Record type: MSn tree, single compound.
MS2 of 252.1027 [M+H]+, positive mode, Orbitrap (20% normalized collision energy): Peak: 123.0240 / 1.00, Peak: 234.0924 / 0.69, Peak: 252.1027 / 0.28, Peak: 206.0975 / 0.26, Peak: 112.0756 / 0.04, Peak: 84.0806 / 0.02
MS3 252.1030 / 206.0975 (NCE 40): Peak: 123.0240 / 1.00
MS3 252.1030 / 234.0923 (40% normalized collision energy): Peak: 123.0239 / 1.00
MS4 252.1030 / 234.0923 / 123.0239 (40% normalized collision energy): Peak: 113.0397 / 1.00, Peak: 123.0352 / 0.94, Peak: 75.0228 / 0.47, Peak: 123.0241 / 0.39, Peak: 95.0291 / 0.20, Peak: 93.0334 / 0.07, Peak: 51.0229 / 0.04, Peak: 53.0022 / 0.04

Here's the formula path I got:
C13H15FNO3+, minus CH2O2 gives C12H13FNO+
C13H15FNO3+, minus H2O gives C13H13FNO2+, minus C6H9NO gives C7H4FO+
1. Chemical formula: C13H14FNO3
2. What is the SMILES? O=C(O)C1CCCN(C(=O)c2ccccc2F)C1
